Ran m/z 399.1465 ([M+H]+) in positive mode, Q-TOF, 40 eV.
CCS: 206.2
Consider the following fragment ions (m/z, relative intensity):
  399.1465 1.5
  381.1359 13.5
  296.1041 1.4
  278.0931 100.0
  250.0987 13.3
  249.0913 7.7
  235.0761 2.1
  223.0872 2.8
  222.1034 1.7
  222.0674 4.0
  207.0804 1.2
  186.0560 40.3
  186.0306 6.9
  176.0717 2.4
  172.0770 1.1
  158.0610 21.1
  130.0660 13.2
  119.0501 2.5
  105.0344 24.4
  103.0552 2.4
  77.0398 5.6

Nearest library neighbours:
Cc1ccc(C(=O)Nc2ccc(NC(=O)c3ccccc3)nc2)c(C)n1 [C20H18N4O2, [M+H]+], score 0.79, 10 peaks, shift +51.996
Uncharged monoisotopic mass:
398.1379
Predicted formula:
C23H18N4O3
Report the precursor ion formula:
C23H19N4O3+
What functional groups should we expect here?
amide, benzene ring, pyridine
Identify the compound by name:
N-(6-benzamidopyridin-3-yl)-5-(4-methylphenyl)-1,3-oxazole-4-carboxamide
Please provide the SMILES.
Cc1ccc(-c2ocnc2C(=O)Nc2ccc(NC(=O)c3ccccc3)nc2)cc1
